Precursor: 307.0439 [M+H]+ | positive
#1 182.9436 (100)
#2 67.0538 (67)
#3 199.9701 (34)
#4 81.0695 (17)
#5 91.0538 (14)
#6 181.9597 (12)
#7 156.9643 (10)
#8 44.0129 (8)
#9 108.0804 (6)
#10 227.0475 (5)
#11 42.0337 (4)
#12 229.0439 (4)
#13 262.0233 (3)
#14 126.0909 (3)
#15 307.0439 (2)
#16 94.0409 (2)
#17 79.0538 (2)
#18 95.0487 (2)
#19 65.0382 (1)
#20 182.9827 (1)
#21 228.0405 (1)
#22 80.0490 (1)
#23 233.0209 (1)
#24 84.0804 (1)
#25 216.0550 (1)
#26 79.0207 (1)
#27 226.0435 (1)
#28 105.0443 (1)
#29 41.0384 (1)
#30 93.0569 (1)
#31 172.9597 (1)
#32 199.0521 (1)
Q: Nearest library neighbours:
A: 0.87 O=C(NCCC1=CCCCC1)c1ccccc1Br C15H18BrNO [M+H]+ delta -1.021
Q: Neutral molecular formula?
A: C14H15BrN2O
Q: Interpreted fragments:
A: 199.9701 C7H7BrNO+, 182.9436 C7H4BrO+, 67.0538 C5H7+
Q: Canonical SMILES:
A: c1(C(=O)NN=C2CC3CCC2C3)ccccc1Br
Q: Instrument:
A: Orbitrap ID-X
Q: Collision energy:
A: 45% (normalized)
